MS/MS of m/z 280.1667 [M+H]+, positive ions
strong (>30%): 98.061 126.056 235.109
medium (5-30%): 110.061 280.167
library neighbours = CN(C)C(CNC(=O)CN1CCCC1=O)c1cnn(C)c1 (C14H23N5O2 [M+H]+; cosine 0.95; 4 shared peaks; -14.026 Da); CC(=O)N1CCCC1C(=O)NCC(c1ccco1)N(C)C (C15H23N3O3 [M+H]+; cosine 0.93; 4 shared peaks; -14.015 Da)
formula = C14H21N3O3
neutral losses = C2H7N (dimethylamine or ethylamine) to 235.109
rdbe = 6
smiles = CN(C)C(CNC(=O)CN1CCCC1=O)c1ccco1
instrument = Bruker timsTOF Pro 2
collision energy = 20 eV
